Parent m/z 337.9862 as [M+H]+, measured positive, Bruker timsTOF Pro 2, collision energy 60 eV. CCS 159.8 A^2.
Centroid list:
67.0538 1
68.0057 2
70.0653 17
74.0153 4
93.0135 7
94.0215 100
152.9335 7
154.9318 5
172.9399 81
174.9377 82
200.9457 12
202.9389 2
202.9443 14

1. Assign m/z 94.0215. C6H3F+
2. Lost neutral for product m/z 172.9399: C5H11NO3S
3. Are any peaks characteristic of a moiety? 70.0653 = pyrrolinium (proline/pyrrolidine immonium)
4. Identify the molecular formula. C11H13BrFNO3S
5. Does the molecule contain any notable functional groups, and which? alcohol; sulfonamide; benzene ring; pyrrolidine; aryl fluoride; aryl bromide
6. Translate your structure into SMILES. O=S(=O)(c1ccc(F)c(Br)c1)N1CCCC1CO
